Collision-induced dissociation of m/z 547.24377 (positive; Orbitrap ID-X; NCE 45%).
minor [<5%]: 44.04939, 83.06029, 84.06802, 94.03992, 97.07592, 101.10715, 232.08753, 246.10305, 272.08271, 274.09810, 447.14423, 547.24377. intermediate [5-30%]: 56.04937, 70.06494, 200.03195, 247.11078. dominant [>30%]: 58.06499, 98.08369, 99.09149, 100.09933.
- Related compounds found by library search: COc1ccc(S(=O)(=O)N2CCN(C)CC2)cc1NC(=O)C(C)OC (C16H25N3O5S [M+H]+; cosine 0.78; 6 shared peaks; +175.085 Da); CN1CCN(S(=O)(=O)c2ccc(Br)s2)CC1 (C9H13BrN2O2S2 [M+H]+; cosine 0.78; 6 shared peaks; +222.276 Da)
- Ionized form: [M+H]+
- Mass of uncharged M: 546.2355
- Formulas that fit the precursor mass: C22H44FN2O6PS2 (+0.5 ppm), C28H34F3N4O2P (-1.2 ppm), C30H29F3N6O (+1.8 ppm); 204 CHNOPSFCl formulas within 5 ppm
- What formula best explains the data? C30H29F3N6O
- Main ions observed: 100.09933 C5H12N2+, 99.09149 C5H11N2+, 98.08369 C5H10N2+, 70.06494 C4H8N+, 58.06499 C3H8N+
- Index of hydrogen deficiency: 18
- Structure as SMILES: CCc1ccc(C(=O)Nc2cc(CN3CCN(C)CC3)cc(C(F)(F)F)c2)cc1C#Cc1cnc2ccnn2c1
